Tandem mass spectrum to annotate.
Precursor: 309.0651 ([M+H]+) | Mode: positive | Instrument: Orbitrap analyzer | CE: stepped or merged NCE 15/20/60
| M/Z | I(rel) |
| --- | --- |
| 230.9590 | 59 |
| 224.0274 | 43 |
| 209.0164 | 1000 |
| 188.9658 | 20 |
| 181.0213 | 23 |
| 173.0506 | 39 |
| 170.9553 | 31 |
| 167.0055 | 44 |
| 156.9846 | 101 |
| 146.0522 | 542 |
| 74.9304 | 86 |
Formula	C12H10ClFN6O
Smiles	Nc1nnnn1NCc1ccc(-c2ccc(F)c(Cl)c2)o1
Name	N~1~-{[5-(3-chloro-4-fluorophenyl)furan-2-yl]methyl}-1H-tetrazole-1,5-diamine
